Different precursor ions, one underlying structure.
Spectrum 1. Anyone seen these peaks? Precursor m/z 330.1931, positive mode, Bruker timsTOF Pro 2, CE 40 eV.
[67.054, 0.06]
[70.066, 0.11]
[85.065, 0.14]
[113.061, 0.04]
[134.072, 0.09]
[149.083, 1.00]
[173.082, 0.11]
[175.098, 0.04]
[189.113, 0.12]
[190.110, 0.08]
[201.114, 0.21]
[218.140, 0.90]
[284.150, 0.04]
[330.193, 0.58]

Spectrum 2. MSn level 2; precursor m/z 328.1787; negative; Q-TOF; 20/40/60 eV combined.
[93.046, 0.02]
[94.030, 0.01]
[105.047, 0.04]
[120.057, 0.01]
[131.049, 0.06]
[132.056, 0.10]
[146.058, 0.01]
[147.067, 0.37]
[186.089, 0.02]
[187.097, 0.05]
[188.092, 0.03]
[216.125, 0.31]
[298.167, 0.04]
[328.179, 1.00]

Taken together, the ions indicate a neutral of 329.1858 from 330.1931 as [M+H]+; 329.1860 from 328.1787 as [M-H]-.
1. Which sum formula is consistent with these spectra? C17H23N5O2
2. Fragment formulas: from the [M+H]+ precursor, 218.140 C11H16N5+, 201.114 C11H13N4+, 189.113 C10H13N4+, 149.083 C7H9N4+, 85.065 C5H9O+
3. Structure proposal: C1CCOCC1C(=O)N1CCC(Nc2ccc3nc(C)cn3n2)C1
